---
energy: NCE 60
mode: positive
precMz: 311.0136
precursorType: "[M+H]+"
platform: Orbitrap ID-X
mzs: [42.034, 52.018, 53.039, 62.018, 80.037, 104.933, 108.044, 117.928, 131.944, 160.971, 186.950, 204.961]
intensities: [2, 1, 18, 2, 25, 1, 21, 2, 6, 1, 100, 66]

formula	C11H11BrN4O2
precursor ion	C11H12BrN4O2+
fragments	186.950 C5H4BrN2O+, 108.044 C6H6NO+, 80.037 C4H4N2+
smiles	Cc1ccc(C=NNC(=O)c2c(Br)cnn2C)o1
